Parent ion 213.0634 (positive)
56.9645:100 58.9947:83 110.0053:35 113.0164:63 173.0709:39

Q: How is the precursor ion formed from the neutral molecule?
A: [M+Na]+
Q: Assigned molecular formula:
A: C10H10N2O2
Q: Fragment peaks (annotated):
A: 173.0709 C10H9N2O+
Q: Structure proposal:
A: Cc1cc(C)n2ccc(C(=O)O)c2n1
Q: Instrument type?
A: Orbitrap ID-X
Q: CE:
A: 60% (normalized)
